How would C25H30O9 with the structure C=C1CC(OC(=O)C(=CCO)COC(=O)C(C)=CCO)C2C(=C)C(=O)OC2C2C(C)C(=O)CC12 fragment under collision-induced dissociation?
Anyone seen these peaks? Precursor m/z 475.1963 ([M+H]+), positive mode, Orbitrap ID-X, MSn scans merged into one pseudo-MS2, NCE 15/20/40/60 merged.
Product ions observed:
30-100%	199.112,245.117
5-30%	91.054,128.062,171.117,217.123,227.107,359.150
